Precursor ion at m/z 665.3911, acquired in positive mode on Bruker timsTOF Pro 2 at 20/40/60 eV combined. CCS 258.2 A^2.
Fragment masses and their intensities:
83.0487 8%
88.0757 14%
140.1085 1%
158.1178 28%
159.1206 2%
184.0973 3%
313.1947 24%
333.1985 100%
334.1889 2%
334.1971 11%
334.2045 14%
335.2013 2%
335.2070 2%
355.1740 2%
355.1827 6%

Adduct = [2M+H]+
Formula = C16H26F2N2O3
Smiles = CC1CN(C(=O)NCC2CCC(F)(F)CC2)CC2(CCOC2)O1
